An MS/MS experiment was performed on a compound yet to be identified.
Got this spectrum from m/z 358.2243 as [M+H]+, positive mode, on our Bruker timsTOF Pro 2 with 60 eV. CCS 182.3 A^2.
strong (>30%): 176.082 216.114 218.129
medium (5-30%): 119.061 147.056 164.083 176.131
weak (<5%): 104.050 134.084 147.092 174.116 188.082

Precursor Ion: C19H28N5O2+
Fragments: 218.129 C12H16N3O+; 216.114 C12H14N3O+; 176.131 C11H16N2+; 176.082 C9H10N3O+; 147.056 C8H7N2O+
Formula: C19H27N5O2
Rdbe: 9
Smiles: Cc1cc(CNC(=O)N2CCC3(CNC(=O)C3)C2)cc(N2CCCC2)n1
